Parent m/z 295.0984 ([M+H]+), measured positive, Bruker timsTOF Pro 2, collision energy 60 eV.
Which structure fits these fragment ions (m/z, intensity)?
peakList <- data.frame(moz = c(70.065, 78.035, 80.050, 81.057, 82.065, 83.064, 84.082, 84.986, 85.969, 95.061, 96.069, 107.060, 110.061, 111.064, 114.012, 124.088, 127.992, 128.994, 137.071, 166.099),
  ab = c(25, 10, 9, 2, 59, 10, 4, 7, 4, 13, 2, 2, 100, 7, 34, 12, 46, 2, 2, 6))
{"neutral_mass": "294.0899", "precursor_ion": "C11H15N6O2S+", "diagnostic_ions": "70.065 = pyrrolinium (proline/pyrrolidine immonium)", "formula": "C11H14N6O2S", "smiles": "Cc1nc(C2CCCN2CC(=O)Nc2nncs2)no1"}
